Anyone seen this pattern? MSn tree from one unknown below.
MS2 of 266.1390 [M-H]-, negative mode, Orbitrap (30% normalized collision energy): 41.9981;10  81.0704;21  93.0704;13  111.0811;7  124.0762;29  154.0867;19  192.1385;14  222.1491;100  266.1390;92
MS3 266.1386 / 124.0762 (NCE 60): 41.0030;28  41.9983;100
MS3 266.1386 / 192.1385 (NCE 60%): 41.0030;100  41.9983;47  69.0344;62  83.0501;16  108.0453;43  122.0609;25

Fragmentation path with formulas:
C14H20NO4-, minus C7H10O3 gives C7H10NO-
C14H20NO4-, minus C2H2O3 gives C12H18NO-
formula	C14H21NO4
smiles	O=C(O)C1CCCN(C(=O)C2CC23CCOCC3)C1
